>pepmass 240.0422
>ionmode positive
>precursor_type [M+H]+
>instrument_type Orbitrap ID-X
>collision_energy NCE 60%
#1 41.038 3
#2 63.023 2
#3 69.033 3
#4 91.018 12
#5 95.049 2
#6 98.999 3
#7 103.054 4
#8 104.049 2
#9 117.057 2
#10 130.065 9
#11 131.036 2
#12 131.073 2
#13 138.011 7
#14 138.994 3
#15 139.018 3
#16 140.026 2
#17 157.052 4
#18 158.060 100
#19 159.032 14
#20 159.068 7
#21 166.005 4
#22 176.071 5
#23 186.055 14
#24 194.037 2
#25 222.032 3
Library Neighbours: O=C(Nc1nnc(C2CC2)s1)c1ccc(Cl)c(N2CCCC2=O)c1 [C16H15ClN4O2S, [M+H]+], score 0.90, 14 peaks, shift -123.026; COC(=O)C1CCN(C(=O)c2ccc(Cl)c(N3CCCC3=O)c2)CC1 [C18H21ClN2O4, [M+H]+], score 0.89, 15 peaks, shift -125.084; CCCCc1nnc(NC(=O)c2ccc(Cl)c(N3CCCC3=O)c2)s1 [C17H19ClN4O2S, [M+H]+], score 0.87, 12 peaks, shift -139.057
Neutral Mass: 239.0349
Candidate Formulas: C11H10ClNO3 (0.0 ppm), C9H6FN3O4 (+2.9 ppm), C7H8F3N3OS (+3.8 ppm); 12 CHNOPSFCl formulas within 5 ppm
Formula: C11H10ClNO3
Smiles: O=C(O)c1ccc(Cl)c(N2CCCC2=O)c1
